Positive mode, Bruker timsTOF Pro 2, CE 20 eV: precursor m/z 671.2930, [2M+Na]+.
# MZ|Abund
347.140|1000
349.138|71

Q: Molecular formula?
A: C16H24N2O3S
Q: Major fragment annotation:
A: 347.140 C16H24N2NaO3S+
